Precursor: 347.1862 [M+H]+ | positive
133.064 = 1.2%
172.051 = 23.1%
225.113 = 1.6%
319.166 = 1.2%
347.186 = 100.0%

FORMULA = C21H22N4O
SMILES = c1ncnn1-c1ccc(C(=O)N2CCC(C)(c3ccccc3)CC2)cc1
INSTRUMENT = Orbitrap ID-X
COLLISION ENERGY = 20% (normalized)
